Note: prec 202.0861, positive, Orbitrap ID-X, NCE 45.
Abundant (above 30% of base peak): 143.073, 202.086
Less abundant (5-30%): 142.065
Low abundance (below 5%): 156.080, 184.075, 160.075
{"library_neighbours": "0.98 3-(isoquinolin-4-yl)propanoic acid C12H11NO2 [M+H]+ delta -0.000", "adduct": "[M+H]+", "formula": "C12H11NO2", "fragments": "156.080 C11H10N+; 143.073 C10H9N+; 142.065 C10H8N+", "smiles": "c1cccc2ncc(CCC(=O)O)cc12", "name": "3-(QUINOLIN-3-YL)PROPANOIC ACID"}
